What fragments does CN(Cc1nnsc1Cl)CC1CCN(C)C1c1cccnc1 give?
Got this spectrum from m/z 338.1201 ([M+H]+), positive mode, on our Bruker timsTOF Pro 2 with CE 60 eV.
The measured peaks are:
strong (>30%): 104.957
medium (5-30%): 68.980 70.995 78.941 80.050 [C5H6N+] 104.027 117.058 [C8H7N+] 130.066 [C9H8N+] 132.082 [C9H10N+] 173.108
weak (<5%): 82.066 [C5H8N+] 84.081 [C5H10N+] 92.050 [C6H6N+] 94.066 [C6H8N+] 116.050 [C8H6N+] 144.081 [C10H10N+] 157.077 [C10H9N2+] 161.107 [C10H13N2+]
